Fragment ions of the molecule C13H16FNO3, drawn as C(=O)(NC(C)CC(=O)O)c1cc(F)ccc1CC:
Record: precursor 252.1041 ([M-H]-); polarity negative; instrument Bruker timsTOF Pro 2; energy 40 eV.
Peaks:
big peaks	166.0680,95.0307,85.0285
mid-size peaks	192.0829
small peaks	167.0889
Collision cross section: 160.3
